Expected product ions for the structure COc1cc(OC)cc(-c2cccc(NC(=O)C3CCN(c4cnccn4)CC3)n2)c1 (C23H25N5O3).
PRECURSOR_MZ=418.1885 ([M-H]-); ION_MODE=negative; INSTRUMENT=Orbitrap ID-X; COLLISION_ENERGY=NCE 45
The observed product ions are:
m/z 41.9982 <43> CNO-; 44.9979 <173>; 94.0408 <247>; 160.0879 <58>; 188.0833 <22>; 204.0775 <42>; 214.0746 <332>; 222.1070 <25>; 229.0981 <999>; 241.0618 <99>; 316.1493 <79>; 350.1373 <222>.
